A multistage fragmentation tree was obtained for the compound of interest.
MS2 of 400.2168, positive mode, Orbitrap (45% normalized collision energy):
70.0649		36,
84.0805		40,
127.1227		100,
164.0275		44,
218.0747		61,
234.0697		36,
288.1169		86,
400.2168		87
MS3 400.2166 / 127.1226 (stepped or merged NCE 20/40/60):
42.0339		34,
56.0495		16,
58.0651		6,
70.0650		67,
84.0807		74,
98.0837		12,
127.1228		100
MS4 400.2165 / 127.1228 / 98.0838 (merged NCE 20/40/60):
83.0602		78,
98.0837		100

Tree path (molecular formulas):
C21H30N5OS+, minus C14H15N3OS gives C7H15N2+, minus C2H5 gives C5H10N2+
ADDUCT: [M+H]+
FORMULA: C21H29N5OS
SMILES: CCN1CCN(CC#CCOC2CCN(c3nc4cnccc4s3)CC2)CC1
